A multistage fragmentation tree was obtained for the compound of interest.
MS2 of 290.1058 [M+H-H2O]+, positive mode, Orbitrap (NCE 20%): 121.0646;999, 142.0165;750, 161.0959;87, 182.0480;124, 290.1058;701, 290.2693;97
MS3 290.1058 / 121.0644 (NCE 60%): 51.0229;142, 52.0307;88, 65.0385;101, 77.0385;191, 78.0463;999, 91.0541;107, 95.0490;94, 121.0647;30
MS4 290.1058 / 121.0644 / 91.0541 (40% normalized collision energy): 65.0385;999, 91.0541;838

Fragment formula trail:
C15H17ClN3O+, minus C7H8ClN3 gives C8H9O+, minus CH2O gives C7H7+
formula	C15H18ClN3O2
smiles	COc1ccc(CC(C)(O)CNc2ncc(Cl)cn2)cc1
